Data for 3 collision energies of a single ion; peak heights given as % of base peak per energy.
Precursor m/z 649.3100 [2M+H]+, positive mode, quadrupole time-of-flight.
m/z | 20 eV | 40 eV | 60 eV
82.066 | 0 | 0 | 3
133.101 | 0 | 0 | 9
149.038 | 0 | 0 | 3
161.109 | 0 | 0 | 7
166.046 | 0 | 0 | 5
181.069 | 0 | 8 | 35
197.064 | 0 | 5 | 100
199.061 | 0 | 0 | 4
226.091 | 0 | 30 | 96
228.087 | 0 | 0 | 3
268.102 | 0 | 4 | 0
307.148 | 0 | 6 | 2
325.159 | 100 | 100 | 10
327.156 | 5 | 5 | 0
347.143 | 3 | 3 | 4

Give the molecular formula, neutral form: C16H24N2O3S. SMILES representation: c1(C(C)(C)C)ccc(S(=O)(=O)NCCC(=O)NCC=C)cc1.
